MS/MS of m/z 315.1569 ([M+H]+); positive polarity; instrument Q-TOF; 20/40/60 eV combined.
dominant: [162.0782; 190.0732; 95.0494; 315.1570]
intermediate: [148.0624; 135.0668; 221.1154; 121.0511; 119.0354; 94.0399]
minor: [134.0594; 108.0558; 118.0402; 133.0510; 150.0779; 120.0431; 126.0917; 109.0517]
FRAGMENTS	221.1154 C9H13N6O+; 190.0732 C8H8N5O+; 162.0782 C7H8N5+; 148.0624 C6H6N5+; 134.0594 C8H8NO+; 121.0511 C5H5N4+; 119.0354 C5H3N4+; 95.0494 C6H7O+
FORMULA	C15H18N6O2
GROUPS	amide; aniline nitrogen; furan; imidazole; pyrimidine
SMILES	Cc1occc1CN(C)C(=O)CN(C)c1ncnc2nc[nH]c12
